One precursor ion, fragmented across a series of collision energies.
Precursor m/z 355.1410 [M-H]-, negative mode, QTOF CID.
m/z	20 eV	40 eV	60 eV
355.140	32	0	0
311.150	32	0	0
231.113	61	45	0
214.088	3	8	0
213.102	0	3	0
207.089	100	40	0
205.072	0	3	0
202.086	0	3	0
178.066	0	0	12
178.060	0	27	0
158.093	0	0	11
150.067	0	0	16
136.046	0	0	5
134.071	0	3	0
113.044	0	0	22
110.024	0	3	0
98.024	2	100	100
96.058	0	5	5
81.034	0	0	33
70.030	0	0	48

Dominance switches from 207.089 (C9H11N4O2-) to 98.024 (C4H4NO2-) across the collision energy range.
1. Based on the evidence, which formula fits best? C18H20N4O4
2. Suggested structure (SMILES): Cc1ccc(CN2CC(C(=O)Nc3ccn(CC(=O)O)n3)CC2=O)cc1
